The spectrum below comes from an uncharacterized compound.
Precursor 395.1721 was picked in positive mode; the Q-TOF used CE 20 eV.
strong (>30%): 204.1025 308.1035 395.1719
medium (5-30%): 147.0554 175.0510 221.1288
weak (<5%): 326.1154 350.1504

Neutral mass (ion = [M+H]+): 395.1721 - 1.0073 = 394.1648 Da.
How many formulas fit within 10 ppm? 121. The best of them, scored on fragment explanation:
C14H22N10O2S +0.1 ppm, 100%
C21H22N4O4 +1.8 ppm, 100%
C19H27N2O5P -2.4 ppm, 100%
C20H27ClN2O4 -2.8 ppm, 100%
C11H20F2N10O4 +2.8 ppm, 100%
Equal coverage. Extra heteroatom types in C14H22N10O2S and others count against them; C21H22N4O4 stands (+1.8 ppm, RDBE 13).
Here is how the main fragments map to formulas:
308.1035 C17H14N3O3+, loss of morpholine (C4H9NO)
221.1288 C12H17N2O2+, loss of C9H6N2O2
204.1025 C12H14NO2+, loss of C9H9N3O2
175.0510 C9H7N2O2+, loss of C12H16N2O2
147.0554 C8H7N2O+, loss of C13H16N2O3
Spectrum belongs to N-{[4-(morpholine-4-carbonyl)phenyl]methyl}-2-(2-oxo-2,3-dihydro-1H-1,3-benzodiazol-1-yl)acetamide (C21H22N4O4); structure given as c12ccccc1[nH]c(=O)n2CC(=O)NCc1ccc(C(=O)N2CCOCC2)cc1.
